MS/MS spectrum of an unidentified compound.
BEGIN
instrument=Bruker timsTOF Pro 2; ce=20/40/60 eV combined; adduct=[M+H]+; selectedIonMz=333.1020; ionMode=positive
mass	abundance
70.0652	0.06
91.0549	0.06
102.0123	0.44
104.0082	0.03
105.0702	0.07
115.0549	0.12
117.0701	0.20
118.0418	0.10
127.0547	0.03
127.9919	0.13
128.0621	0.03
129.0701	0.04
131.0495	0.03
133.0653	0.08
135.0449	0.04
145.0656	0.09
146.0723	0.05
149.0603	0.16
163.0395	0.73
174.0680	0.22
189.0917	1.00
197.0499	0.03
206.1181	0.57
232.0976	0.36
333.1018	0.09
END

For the [M+H]+ case the neutral comes to 333.1020 - 1.0073 = 332.0947 Da.
80 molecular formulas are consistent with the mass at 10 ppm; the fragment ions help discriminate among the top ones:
C8H22ClN6O2PS -1.2 ppm, 94%
C15H16N4O3S +1.2 ppm, 99%
C12H17FN4O4S -2.2 ppm, 99%
C10H17ClN8OS +3.8 ppm, 99%
C9H17N8O2PS +4.3 ppm, 99%
Parsimony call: C15H16N4O3S (+1.2 ppm, RDBE 10) beats C12H17FN4O4S, which covers the fragments equally but needs more heteroatom kinds.
Candidate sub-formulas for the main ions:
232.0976 C13H14NO3+, loss of C2H3N3S
206.1181 C12H16NO2+, loss of C3HN3OS
189.0917 C12H13O2+, loss of C3H4N4OS
149.0603 C9H9O2+, loss of C6H8N4OS
145.0656 C10H9O+, loss of C5H8N4O2S
127.9919 C3H2N3OS+, loss of C12H15NO2
117.0701 C9H9+, loss of C6H8N4O3S
115.0549 C9H7+, loss of C6H10N4O3S
102.0123 C2H4N3S+, loss of C13H13NO3
Result: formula C15H16N4O3S, SMILES c12cc(C3CCCN3C(=O)Nc3nncs3)ccc1OCCO2
